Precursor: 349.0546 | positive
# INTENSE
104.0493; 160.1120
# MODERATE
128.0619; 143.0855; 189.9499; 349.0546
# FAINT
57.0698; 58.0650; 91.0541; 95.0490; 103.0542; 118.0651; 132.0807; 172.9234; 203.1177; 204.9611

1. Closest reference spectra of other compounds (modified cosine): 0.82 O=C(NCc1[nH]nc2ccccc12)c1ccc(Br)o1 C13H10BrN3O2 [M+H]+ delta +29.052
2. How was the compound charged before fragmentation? [M+H]+
3. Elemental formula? C16H17BrN2O2
4. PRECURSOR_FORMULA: C16H18BrN2O2+
5. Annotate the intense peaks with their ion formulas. 189.9499 C5H5BrNO2+, 160.1120 C11H14N+, 143.0855 C11H11+, 128.0619 C10H8+, 104.0493 C7H6N+
6. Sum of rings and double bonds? 9
7. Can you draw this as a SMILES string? CCCCC(=NNC(=O)c1ccc(Br)o1)c1ccccc1
8. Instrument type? Orbitrap ID-X
9. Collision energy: 30% (normalized)
